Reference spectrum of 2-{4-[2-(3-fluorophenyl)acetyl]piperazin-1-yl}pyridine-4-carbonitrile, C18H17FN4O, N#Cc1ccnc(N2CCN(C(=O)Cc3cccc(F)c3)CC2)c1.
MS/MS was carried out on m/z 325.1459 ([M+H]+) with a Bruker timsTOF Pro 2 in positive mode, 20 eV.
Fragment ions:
msms = [
    (109.045, 19),
    (146.072, 13),
    (180.082, 4),
    (189.114, 100),
    (325.146, 78)
]
Collision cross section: 167.4
